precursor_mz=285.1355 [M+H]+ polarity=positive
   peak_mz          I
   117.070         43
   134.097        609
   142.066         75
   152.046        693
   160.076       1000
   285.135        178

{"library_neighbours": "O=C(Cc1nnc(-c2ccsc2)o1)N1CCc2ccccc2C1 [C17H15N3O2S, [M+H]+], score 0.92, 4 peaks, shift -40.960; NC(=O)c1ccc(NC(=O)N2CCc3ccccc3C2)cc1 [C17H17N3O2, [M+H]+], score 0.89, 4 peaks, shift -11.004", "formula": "C15H16N4O2", "fragments": "160.076 C10H10NO+; 152.046 C6H6N3O2+; 142.066 C10H8N+; 134.097 C9H12N+; 117.070 C9H9+", "smiles": "c1(NC(=O)N2CCc3ccccc3C2)nccn(C)c1=O", "name": "N-(4-methyl-3-oxo-3,4-dihydropyrazin-2-yl)-1,2,3,4-tetrahydroisoquinoline-2-carboxamide", "instrument": "Bruker timsTOF Pro 2", "collision_energy": "20 eV", "ccs": "167.3"}
